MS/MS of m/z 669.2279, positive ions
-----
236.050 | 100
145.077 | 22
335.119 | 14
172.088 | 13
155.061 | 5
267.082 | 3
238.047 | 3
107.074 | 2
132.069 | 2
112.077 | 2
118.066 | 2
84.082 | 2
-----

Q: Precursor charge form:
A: [2M+H]+
Q: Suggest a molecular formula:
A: C15H18N4O3S
Q: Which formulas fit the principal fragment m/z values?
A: 155.061 C10H7N2+, 145.077 C9H9N2+
Q: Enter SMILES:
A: O=C1CCCCN1Cc1cccc(NS(=O)(=O)c2cn[nH]c2)c1
Q: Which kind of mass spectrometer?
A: Bruker timsTOF Pro 2
Q: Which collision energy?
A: 60 eV
Q: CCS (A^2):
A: 239.7
